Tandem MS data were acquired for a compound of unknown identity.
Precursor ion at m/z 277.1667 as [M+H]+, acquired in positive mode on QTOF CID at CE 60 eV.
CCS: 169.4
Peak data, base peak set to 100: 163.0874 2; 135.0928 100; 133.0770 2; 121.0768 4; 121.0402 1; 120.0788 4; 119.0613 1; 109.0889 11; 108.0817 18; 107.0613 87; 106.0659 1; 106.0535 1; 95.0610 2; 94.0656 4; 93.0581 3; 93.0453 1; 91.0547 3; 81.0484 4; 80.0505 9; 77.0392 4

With [M+H]+ as the ion type, we get M = 277.1667 - 1.0073 = 276.1594.
Formula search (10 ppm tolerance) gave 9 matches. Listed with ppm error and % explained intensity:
C11H21FN4O3 -1.3 ppm, 15%
C14H20N4O2 +2.9 ppm, 92%
C12H25N2O3P -3.1 ppm, 15%
C11H24N4O2S -9.3 ppm, 15%
Chosen: C14H20N4O2. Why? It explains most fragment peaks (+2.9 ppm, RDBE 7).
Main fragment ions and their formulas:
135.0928 C8H11N2+, loss of C6H10N2O2
121.0768 C7H9N2+, loss of C7H12N2O2
107.0613 C6H7N2+, loss of C8H14N2O2
94.0656 C6H8N+, loss of C8H13N3O2
80.0505 C5H6N+, loss of C9H15N3O2
Verdict: 3-methyl-4-(2-{4H,5H,6H,7H-pyrazolo[1,5-a]pyridin-3-yl}acetyl)piperazin-2-one, formula C14H20N4O2, SMILES CC1C(=O)NCCN1C(=O)Cc1cnn2c1CCCC2.
